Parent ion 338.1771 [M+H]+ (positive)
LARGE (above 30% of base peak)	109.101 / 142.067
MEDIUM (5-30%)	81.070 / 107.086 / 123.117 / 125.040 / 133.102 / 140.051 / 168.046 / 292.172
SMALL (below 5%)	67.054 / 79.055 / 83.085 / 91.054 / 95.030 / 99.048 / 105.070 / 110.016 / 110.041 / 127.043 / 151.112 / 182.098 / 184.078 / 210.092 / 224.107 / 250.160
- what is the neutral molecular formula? C18H24FNO4
- What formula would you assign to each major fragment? 168.046 C8H7FNO2+, 142.067 C7H9FNO+, 140.051 C7H7FNO+, 109.101 C8H13+, 81.070 C6H9+
- how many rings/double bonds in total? 7
- Annotated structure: COc1cc(F)cc(NC(=O)C(C)(CC(=O)O)C2CCCCC2)c1
- Instrument: Bruker timsTOF Pro 2
- CE: 40 eV
- CCS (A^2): 182.3
